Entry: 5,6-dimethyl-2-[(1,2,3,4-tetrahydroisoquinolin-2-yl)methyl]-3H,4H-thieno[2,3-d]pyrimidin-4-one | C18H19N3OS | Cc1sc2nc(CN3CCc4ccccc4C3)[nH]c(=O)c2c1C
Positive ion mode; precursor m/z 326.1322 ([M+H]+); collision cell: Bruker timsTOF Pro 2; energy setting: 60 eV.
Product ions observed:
large, > 30 %: 146.0969 [C10H12N+]	166.0328
medium, 5–30 %: 117.0706 [C9H9+]	119.0862 [C9H11+]	130.0658 [C9H8N+]	131.0738 [C9H9N+]	138.0381	193.0437 [C9H9N2OS+]
